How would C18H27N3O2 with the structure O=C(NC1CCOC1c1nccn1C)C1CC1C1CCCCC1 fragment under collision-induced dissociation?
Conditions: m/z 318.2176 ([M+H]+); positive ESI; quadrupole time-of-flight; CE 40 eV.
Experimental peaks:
150.104: 1.00 = C8H12N3+; 168.114: 0.70 = C8H14N3O+; 91.055: 0.27 = C7H7+; 138.103: 0.23 = C7H12N3+; 123.093: 0.20 = C7H11N2+; 133.102: 0.15 = C10H13+; 105.071: 0.13 = C8H9+; 81.071: 0.12 = C6H9+; 318.218: 0.08 = C18H28N3O2+; 107.086: 0.08 = C8H11+; 123.056: 0.07 = C6H7N2O+; 109.077: 0.07 = C6H9N2+; 300.207: 0.06 = C18H26N3O+; 79.055: 0.06 = C6H7+; 83.061: 0.06 = C4H7N2+
